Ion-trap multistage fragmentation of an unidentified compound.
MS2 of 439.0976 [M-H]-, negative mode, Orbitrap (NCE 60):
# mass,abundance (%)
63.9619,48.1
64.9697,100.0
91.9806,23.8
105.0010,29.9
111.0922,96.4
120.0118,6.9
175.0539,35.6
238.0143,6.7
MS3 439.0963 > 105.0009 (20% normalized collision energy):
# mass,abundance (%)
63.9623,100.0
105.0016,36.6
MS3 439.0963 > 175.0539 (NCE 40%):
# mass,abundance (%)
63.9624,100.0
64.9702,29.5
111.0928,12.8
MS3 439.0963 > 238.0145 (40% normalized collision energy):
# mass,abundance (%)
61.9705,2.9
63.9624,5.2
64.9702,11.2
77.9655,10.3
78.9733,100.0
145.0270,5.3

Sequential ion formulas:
C17H22F3N2O4S2- -(C14H17F3N2O2S)-> C3H5O2S-
1. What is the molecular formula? C17H23F3N2O4S2
2. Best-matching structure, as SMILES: c1(CS(=O)(=O)NCC2CCN(S(=O)(=O)C3CC3)CC2)ccc(C(F)(F)F)cc1
